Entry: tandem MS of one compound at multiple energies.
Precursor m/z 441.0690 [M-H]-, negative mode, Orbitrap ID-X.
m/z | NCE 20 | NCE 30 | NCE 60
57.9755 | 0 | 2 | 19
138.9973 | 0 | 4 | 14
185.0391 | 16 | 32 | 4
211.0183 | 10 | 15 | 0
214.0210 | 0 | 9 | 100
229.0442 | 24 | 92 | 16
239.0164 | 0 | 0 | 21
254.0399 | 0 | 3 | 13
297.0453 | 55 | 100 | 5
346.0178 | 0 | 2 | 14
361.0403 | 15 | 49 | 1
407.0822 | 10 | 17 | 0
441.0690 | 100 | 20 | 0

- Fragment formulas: 254.0399 C13H8N3OS-, 229.0442 C12H9N2OS-, 211.0183 C8H7N2O3S-, 185.0391 C7H9N2O2S-, 138.9973 C5H3N2OS-
- Give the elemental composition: C20H18N4O4S2
- Structure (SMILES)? CCOC(=O)Cc1csc(NC(=O)c2sc3nc4ccc(OC)cc4cc3c2N)n1
